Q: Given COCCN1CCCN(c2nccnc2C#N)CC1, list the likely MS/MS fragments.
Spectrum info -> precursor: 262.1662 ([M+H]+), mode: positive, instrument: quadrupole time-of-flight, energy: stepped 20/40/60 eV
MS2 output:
{"data": [[79.0297, 55], [84.0813, 35], [104.0250, 43], [106.0409, 25], [116.1076, 48], [133.0519, 226], [147.0675, 136], [159.0673, 24], [161.0832, 194], [173.0831, 129], [202.1095, 73], [230.1407, 285], [262.1673, 1000]]}
CCS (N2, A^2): 155.4
